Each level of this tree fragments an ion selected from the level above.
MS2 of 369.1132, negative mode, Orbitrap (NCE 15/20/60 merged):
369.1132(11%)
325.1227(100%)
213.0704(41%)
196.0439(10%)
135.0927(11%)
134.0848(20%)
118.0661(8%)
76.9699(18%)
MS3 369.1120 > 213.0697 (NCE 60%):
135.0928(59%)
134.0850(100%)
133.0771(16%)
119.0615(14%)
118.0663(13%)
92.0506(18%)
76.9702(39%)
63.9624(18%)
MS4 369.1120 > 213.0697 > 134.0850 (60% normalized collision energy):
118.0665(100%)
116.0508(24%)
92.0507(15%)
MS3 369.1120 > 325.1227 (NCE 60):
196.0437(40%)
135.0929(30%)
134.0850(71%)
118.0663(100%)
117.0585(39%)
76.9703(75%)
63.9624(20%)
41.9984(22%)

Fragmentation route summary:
C16H21N2O6S- -(C7H8O4)-> C9H13N2O2S- -(CH3O2S)-> C8H10N2-
C16H21N2O6S- -(CO2)-> C15H21N2O4S-
ADDUCT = [M-H]-
FORMULA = C16H22N2O6S
SMILES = CC(NC(=O)C1(C(=O)O)CCOCC1)c1cccc(NS(C)(=O)=O)c1
NAME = 4-{[1-(3-methanesulfonamidophenyl)ethyl]carbamoyl}oxane-4-carboxylic acid
